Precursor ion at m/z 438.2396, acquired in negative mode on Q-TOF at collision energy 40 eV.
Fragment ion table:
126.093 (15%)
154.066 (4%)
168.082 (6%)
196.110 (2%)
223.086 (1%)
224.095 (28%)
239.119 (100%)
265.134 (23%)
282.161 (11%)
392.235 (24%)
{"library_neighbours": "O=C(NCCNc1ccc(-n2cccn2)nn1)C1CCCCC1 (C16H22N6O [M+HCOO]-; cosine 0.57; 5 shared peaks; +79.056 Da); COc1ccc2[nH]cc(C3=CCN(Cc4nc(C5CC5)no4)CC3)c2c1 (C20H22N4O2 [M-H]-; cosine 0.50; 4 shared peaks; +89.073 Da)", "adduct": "[M+HCOO]-", "candidate_formulas": "C24H31N3O2 (-0.6 ppm), C11H30F3N9O3 (-2.5 ppm), C19H37FNO4P (-7.7 ppm), C21H35N3O2S (-9.2 ppm), C19H29F2N7 (-9.8 ppm); 34 CHNOPSFCl formulas within 10 ppm", "formula": "C24H31N3O2", "precursor_ion": "C25H32N3O4-", "rdbe": "11", "smiles": "CC(CC(=O)NC(C)c1ccc(-c2ccncc2)cc1)NC(=O)C1CCCCC1"}
